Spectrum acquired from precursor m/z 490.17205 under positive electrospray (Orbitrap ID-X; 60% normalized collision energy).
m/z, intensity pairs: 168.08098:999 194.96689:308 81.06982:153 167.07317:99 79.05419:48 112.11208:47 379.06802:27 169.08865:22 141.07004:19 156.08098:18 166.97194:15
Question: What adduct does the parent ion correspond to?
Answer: [M+H]+
Question: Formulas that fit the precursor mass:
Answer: C28H28ClN3OS (+1.3 ppm), C27H30Cl2FNO2 (+2.1 ppm), C24H18F3N9 (+2.1 ppm), C14H25F2N7O10 (+3.4 ppm); 160 CHNOPSFCl formulas within 5 ppm
Question: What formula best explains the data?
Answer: C28H28ClN3OS
Question: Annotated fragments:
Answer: 194.96689 C9H4ClOS+; 168.08098 C12H10N+; 167.07317 C12H9N+; 81.06982 C6H9+; 79.05419 C6H7+
Question: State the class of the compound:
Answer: Pyridines and derivatives / Phenylpyridines
Question: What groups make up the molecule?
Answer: amide, secondary amine, benzene ring, pyridine, thiophene, aryl chloride
Question: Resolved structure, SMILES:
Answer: CNC1CCC(N(Cc2cccc(-c3ccncc3)c2)C(=O)c2sc3ccccc3c2Cl)CC1
